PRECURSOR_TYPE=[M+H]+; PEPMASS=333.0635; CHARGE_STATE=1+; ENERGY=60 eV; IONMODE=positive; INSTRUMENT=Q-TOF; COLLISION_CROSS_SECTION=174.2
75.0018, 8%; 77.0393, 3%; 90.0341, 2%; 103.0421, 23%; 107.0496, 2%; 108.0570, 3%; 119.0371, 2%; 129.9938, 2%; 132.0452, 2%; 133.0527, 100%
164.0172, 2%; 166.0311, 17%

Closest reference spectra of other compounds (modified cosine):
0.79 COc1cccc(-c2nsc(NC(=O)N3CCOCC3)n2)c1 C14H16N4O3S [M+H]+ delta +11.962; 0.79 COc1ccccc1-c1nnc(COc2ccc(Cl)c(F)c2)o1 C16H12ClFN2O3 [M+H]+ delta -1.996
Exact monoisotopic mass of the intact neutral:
332.0555
Which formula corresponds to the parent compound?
C12H11F3N4O2S
Structure, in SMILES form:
COc1cccc(-c2nsc(NC(=O)NCC(F)(F)F)n2)c1
What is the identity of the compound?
1-[3-(3-methoxyphenyl)-1,2,4-thiadiazol-5-yl]-3-(2,2,2-trifluoroethyl)urea
